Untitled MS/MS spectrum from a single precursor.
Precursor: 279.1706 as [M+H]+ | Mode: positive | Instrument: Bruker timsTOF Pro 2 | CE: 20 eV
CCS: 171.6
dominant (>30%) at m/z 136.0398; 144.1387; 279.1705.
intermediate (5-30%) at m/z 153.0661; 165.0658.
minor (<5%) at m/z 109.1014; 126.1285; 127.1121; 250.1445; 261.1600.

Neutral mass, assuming [M+H]+: 279.1706 - 1.0073 = 278.1633 Da.
Q: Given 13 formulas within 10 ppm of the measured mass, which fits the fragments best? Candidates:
C15H22N2O3 +1.0 ppm, 100%
C8H22N8OS -1.5 ppm, 96%
C10H23ClN6O +4.1 ppm, 100%
Tied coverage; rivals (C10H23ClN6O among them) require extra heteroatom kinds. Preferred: C15H22N2O3, +1.0 ppm, RDBE 6.
Subformula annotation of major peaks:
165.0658 C8H9N2O2+, loss of C7H14O
153.0661 C7H9N2O2+, loss of C8H14O
144.1387 C8H18NO+, loss of C7H5NO2
136.0398 C7H6NO2+, loss of C8H17NO
109.1014 C8H13+, loss of C7H10N2O3
Proposed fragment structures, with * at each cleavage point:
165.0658 *CNC(=O)c1c[nH]c(=O)cc1C
153.0661 *NC(=O)c1c[nH]c(=O)cc1C
144.1387 *NCC1CCOC1C(C)C
136.0398 *C(=O)c1c[nH]c(=O)cc1C
Result: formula C15H22N2O3, SMILES Cc1cc(=O)[nH]cc1C(=O)NCC1CCOC1C(C)C
